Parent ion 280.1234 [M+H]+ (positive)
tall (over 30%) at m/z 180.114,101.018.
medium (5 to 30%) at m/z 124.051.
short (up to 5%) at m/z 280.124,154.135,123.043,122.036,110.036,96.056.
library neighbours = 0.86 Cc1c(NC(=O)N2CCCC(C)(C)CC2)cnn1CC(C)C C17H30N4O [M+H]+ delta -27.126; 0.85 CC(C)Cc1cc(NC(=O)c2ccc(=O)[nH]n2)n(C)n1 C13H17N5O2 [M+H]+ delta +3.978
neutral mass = 279.1154
formula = C12H17N5OS
precursor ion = C12H18N5OS+
groups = urea; pyrazole; thiazole
smiles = CC(C)(C)Cc1cc(NC(=O)Nc2nccs2)n[nH]1
name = 3-[5-(2,2-dimethylpropyl)-1H-pyrazol-3-yl]-1-(1,3-thiazol-2-yl)urea
instrument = Bruker timsTOF Pro 2
collision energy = stepped 20/40/60 eV
